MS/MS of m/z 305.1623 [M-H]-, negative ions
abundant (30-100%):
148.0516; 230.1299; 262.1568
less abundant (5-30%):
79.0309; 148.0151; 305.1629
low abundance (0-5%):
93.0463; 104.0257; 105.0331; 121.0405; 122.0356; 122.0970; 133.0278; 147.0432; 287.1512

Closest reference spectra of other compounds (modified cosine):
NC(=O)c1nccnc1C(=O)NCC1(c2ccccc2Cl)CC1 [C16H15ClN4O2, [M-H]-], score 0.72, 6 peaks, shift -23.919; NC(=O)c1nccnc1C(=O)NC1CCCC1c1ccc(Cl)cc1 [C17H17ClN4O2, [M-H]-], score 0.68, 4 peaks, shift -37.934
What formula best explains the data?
C15H22N4O3
Ring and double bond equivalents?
7
Chemical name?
N2-(2,2-diethyl-3-methoxycyclobutyl)pyrazine-2,3-dicarboxamide
Structure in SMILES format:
COC1CC(NC(=O)c2nccnc2C(N)=O)C1(CC)CC
Instrument:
Bruker timsTOF Pro 2
CE:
stepped 20/40/60 eV
CCS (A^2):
176.1
